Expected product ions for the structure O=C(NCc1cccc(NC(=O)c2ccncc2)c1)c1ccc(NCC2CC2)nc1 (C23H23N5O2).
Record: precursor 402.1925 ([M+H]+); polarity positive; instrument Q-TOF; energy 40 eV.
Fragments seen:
LARGE, >30% at m/z 121.0401 [C6H5N2O+],175.0875 [C10H11N2O+],211.0873 [C13H11N2O+].
MEDIUM, 5-30% at m/z 106.0295 [C6H4NO+],133.0398 [C7H5N2O+],149.1081 [C9H13N2+],183.0679,184.0757,402.1918 [C23H24N5O2+].
SMALL, <5% at m/z 93.0440 [C5H5N2+],95.0606 [C5H7N2+],107.0601 [C6H7N2+],146.0615 [C9H8NO+],147.0557 [C8H7N2O+],182.0623.
